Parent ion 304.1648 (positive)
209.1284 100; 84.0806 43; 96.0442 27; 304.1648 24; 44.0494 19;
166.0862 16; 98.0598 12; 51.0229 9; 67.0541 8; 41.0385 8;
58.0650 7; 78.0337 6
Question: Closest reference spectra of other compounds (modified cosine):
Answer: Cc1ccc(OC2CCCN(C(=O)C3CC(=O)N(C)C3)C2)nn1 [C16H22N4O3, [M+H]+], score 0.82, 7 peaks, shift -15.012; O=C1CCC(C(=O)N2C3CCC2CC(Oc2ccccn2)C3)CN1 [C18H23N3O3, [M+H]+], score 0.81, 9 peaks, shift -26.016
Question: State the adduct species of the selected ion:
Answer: [M+H]+
Question: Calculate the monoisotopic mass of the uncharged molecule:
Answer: 303.1583
Question: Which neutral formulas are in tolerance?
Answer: C11H22ClN7O (+0.3 ppm), C14H23F2N3S (-1.8 ppm), C16H21N3O3 (-2.5 ppm), C8H23ClFN7O2 (-3.5 ppm); 11 CHNOPSFCl formulas within 5 ppm
Question: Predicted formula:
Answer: C16H21N3O3
Question: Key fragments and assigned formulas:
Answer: 209.1284 C11H17N2O2+, 166.0862 C9H12NO2+, 98.0598 C5H8NO+, 96.0442 C5H6NO+, 84.0806 C5H10N+, 67.0541 C5H7+, 51.0229 C4H3+, 44.0494 C2H6N+
Question: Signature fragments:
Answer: 84.0806 = tetrahydropyridinium (piperidine type)
Question: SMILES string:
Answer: CN1CC(C(=O)N2CCC(Oc3ccccn3)CC2)CC1=O
Question: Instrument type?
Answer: Orbitrap ID-X, MSn scans merged into one pseudo-MS2
Question: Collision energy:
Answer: stepped or merged NCE 20/30/40/60
